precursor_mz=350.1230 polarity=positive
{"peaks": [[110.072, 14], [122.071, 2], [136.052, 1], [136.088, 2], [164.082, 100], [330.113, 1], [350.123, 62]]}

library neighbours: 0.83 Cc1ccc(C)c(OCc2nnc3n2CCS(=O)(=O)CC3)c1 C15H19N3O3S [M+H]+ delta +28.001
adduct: [M+H]+
neutral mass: 349.1150
formula: C16H14F3N5O
fragments: 164.082 C8H10N3O+; 110.072 C5H8N3+
smiles: c1cc(C(F)(F)F)cc(C#N)c1NC1CCN(c2cnn(C)c2)C1=O
instrument: Bruker timsTOF Pro 2
collision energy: 20 eV
ccs: 181.6
